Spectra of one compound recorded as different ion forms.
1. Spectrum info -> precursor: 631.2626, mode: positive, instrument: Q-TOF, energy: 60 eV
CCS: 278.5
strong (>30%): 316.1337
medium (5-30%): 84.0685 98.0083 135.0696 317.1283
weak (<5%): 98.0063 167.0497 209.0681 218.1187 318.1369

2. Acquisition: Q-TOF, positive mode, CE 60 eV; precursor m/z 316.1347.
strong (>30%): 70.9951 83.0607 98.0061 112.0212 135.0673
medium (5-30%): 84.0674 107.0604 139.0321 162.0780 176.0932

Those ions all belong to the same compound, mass 315.1277 from 631.2626 as [2M+H]+, 315.1274 from 316.1347 as [M+H]+.
formula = C14H17N7S
fragments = from the [2M+H]+ precursor, 316.1337 C14H18N7S+, 167.0497 C7H9N3S+, 98.0063 C4H4NS+, 84.0685 C4H8N2+
smiles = Cc1nnc2ccc(N3CCN(Cc4cscn4)CC3)nn12
